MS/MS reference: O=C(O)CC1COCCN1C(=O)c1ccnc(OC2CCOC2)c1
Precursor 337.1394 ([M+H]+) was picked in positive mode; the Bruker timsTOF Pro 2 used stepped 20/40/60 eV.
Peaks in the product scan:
mz 66.034 intens 5
mz 67.018 intens 2
mz 71.049 intens 9
mz 86.060 intens 6
mz 94.029 intens 28
mz 122.024 intens 72
mz 140.035 intens 9
mz 145.040 intens 6
mz 162.055 intens 2
mz 163.051 intens 4
mz 165.066 intens 8
mz 189.066 intens 15
mz 207.077 intens 64
mz 249.087 intens 17
mz 267.098 intens 100
mz 337.140 intens 59
